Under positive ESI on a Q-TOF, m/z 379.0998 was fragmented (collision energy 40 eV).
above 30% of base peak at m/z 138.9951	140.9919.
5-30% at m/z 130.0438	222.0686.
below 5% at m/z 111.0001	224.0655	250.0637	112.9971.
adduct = [M+H]+
formula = C17H19ClN4O2S
smiles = CCc1nnc(NC(=O)C2CCCN(C(=O)c3ccc(Cl)cc3)C2)s1
